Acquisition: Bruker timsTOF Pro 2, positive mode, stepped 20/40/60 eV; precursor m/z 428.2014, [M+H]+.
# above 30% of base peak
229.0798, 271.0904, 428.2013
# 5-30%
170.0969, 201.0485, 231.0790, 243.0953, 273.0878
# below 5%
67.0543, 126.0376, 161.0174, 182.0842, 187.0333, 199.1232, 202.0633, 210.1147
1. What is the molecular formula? C23H29N3O3S
2. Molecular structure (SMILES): C1CCc2nc(SCC(=O)N3CCC(C(=O)OCC)CC3)n(-c3ccccc3)c2C1
